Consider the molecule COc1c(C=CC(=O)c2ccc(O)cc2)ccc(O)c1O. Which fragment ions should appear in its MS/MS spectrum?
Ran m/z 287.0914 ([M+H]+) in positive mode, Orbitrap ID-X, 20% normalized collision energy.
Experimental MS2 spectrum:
287.0917,"429" [C16H15O5+];269.0809,"53" [C16H13O4+];245.0811,"544" [C14H13O4+];227.0705,"25" [C14H11O3+];193.0497,"347" [C10H9O4+];167.0340,"83";161.0233,"27" [C9H5O3+];147.0442,"122" [C9H7O2+];139.0389,"83" [C7H7O3+];121.0283,"999" [C7H5O2+];107.0490,"256" [C7H7O+]
